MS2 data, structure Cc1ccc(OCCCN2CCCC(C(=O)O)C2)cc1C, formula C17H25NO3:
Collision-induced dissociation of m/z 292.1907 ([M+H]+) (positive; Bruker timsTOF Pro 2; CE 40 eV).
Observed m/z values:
(246.1849,3%) C16H24NO+, (170.1182,15%) C9H16NO2+, (163.1124,4%) C11H15O+, (152.1073,4%) C9H14NO+, (142.0867,100%) C7H12NO2+, (135.0810,15%) C9H11O+, (128.0710,6%) C6H10NO2+, (124.1125,7%) C8H14N+, (124.0762,3%) C7H10NO+, (121.0653,2%) C8H9O+, (107.0858,3%) C8H11+, (105.0702,8%) C8H9+, (99.0444,14%) C5H7O2+, (98.0967,11%) C6H12N+, (96.0810,4%) C6H10N+, (84.0811,3%) C5H10N+
